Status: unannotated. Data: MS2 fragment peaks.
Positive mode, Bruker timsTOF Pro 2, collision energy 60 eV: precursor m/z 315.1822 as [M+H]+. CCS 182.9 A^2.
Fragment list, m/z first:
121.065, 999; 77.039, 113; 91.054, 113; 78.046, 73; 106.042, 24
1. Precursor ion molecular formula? C17H23N4O2+
2. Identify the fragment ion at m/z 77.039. C6H5+
3. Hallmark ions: 121.065 = methoxybenzyl, 91.054 = benzyl/tropylium, 77.039 = phenyl
4. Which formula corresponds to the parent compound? C17H22N4O2
5. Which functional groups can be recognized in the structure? amide, methoxy, primary amine, benzene ring, pyrrolidine, pyrazole
6. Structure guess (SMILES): COc1ccc(Cn2cc(C(=O)N3CCC(CN)C3)cn2)cc1
